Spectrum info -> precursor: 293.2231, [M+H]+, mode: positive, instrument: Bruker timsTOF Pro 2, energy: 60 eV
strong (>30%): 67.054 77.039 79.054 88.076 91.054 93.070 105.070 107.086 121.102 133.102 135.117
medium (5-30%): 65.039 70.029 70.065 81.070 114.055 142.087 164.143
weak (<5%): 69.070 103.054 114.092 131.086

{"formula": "C17H28N2O2", "smiles": "C(=O)(CCNC1CC2CC1C1CCCC21)N1CCOCC1", "name": "1-(morpholin-4-yl)-3-({tricyclo[5.2.1.0,2,6]decan-8-yl}amino)propan-1-one"}
